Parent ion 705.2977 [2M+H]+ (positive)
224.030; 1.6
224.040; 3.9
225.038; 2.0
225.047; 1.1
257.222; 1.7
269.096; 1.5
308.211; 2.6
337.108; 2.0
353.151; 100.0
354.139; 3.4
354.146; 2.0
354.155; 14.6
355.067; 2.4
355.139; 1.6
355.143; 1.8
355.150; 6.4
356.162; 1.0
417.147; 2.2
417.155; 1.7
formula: C17H24N2O4S
precursor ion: C34H49N4O8S2+
fragments: 353.151 C17H25N2O4S+
smiles: CCN(CC1CCCO1)C(=O)c1ccc(S(=O)(=O)NC2CC2)cc1
instrument: Bruker timsTOF Pro 2
collision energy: 40 eV
ccs: 263.3
